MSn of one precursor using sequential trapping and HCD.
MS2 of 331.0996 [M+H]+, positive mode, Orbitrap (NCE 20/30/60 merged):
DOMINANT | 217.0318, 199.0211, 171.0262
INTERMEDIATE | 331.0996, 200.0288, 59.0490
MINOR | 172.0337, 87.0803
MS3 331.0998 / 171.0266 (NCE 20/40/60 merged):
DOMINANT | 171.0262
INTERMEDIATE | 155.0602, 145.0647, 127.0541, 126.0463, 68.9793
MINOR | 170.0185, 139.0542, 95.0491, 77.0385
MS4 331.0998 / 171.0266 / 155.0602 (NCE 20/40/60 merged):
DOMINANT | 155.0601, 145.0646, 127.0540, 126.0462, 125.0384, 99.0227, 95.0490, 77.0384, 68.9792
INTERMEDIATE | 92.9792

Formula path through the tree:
C18H19O4S+, minus C7H12O4 gives C11H7S+
Q: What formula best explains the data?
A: C18H18O4S
Q: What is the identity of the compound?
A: ethyl 2-methyl-2-[(5-oxidodibenzo[b,d]thien-4-yl)oxy]propanoate
Q: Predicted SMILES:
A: CCOC(=O)C(C)(C)Oc1cccc2c3ccccc3[s+]([O-])c12
